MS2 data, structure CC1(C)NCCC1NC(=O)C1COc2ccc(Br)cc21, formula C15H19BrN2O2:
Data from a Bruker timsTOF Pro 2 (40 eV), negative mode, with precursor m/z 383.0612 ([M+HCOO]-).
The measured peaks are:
strong (>30%): 196.9608
medium (5-30%): 78.9180 210.9394 337.0569
weak (<5%): 241.9684
CCS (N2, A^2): 180.9
